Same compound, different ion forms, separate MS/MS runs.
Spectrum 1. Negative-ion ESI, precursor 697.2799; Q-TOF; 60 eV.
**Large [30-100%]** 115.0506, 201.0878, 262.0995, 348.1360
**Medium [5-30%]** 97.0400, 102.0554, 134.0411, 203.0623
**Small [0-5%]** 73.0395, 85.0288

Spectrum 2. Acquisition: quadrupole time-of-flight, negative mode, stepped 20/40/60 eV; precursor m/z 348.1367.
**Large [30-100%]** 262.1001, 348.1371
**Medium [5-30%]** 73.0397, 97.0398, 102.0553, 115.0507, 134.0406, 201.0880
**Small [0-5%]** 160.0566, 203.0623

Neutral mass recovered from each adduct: 349.1436 from 697.2799 as [2M-H]-; 349.1440 from 348.1367 as [M-H]-.
formula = C17H20FN3O4
fragments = from the [2M-H]- precursor, 348.1360 C17H19FN3O4-; 262.0995 C13H13FN3O2-; 201.0878 C8H13N2O4-; 115.0506 C4H7N2O2-; 102.0554 C4H8NO2-
smiles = CC(=O)NC(Cc1c[nH]c2cc(F)ccc12)C(=O)NCC(C)C(=O)O
name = 3-[2-acetamido-3-(6-fluoro-1H-indol-3-yl)propanamido]-2-methylpropanoic acid
